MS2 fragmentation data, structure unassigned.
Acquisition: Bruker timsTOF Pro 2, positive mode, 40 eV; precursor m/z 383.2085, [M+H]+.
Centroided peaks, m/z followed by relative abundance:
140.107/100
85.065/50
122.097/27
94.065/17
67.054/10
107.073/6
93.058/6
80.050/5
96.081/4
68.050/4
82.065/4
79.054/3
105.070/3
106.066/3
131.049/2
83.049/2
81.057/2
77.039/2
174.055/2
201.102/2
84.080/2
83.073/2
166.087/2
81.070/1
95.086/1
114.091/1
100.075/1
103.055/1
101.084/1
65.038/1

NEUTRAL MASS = 382.2005
PRECURSOR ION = C21H27N4O3+
FRAGMENTS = 140.107 C8H14NO+; 122.097 C8H12N+; 85.065 C5H9O+
FORMULA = C21H26N4O3
RDBE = 11
GROUPS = urea, benzene ring, alkyne
SMILES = CCc1noc(-c2ccc(CCNC(=O)N(CC#C)CC3CCCO3)cc2)n1
NAME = 1-{2-[4-(3-ethyl-1,2,4-oxadiazol-5-yl)phenyl]ethyl}-3-[(oxolan-2-yl)methyl]-3-(prop-2-yn-1-yl)urea
